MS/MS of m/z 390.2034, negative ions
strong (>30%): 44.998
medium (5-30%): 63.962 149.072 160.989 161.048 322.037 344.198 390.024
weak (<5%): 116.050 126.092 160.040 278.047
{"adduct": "[M+HCOO]-", "formula": "C19H27N3O3", "fragments": "344.198 C19H26N3O3-; 161.048 C9H7NO2-; 149.072 C8H9N2O-; 116.050 C8H6N-", "rdbe": "8", "smiles": "Cc1cnc2c(c1)N(C(=O)CC(C)NC(=O)C1CCCCC1)CCO2", "instrument": "Orbitrap ID-X, MSn scans merged into one pseudo-MS2", "collision_energy": "stepped or merged NCE 15/20/40/60"}
